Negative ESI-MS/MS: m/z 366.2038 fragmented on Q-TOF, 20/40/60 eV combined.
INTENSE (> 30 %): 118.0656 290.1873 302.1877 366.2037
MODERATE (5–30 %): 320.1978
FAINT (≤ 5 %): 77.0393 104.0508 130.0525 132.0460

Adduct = [M+HCOO]-
Neutral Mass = 321.2052
Neutral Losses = CH2O2 (formic acid from the adduct) to 320.1978
Formula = C17H27N3O3
Rdbe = 6
Smiles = CC1(C)COCCN1CCNC(=O)NC(CO)c1ccccc1
